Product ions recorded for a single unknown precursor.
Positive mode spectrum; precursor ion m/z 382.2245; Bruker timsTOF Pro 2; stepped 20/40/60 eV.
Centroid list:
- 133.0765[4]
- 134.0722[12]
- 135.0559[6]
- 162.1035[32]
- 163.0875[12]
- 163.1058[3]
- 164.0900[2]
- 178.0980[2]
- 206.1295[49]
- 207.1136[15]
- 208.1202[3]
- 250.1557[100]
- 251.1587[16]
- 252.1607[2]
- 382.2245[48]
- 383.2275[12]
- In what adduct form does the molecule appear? [M+H]+
- Parent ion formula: C21H28N5O2+
- What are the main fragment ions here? 250.1557 C13H20N3O2+; 206.1295 C11H16N3O+; 162.1035 C9H12N3+
- Ion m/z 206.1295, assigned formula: C11H16N3O+
- What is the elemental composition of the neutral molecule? C21H27N5O2
- Double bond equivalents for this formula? 11
- Identify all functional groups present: amide, benzene ring, imidazole, pyrazole
- Which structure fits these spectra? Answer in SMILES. CCn1nc(C(=O)NCCn2c(C)nc3ccccc32)c2c1C(C)OC(C)C2
